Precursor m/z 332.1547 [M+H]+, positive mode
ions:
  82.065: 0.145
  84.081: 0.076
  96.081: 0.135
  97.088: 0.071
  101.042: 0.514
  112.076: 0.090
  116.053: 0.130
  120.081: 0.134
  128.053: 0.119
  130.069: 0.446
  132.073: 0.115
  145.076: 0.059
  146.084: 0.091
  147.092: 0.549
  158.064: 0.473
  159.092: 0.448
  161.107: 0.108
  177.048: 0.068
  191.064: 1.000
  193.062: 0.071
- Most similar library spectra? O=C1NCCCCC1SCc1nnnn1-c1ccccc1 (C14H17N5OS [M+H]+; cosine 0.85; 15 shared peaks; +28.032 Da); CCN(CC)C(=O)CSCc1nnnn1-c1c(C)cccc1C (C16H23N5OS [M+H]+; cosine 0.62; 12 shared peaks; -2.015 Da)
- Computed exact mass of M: 331.1467
- Provide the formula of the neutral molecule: C16H21N5OS
- Which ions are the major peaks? 158.064 C7H12NOS+, 130.069 C6H12NS+, 101.042 C5H9S+
- Name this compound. 3-({[1-(2,6-dimethylphenyl)-1H-1,2,3,4-tetrazol-5-yl]methyl}sulfanyl)azepan-2-one
- Canonical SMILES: Cc1cccc(C)c1-n1nnnc1CSC1CCCCNC1=O
- MS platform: Bruker timsTOF Pro 2
- Collision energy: 40 eV
- CCS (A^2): 176.1
